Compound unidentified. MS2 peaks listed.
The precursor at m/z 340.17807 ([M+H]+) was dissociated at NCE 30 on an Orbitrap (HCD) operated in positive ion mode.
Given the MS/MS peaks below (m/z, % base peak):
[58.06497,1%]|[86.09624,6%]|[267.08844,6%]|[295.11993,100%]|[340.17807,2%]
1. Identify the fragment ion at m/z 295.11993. C16H15N4O2+
2. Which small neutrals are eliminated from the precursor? C2H7N (dimethylamine or ethylamine) to 295.11993
3. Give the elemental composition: C18H21N5O2
4. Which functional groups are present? tertiary amine, aniline nitrogen, benzene ring, pyrazole, pyrimidine
5. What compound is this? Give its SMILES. O1COc2cc(-c3cnn4ccc(NCCCN(C)C)nc34)ccc21
6. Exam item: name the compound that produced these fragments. RET-IN-3
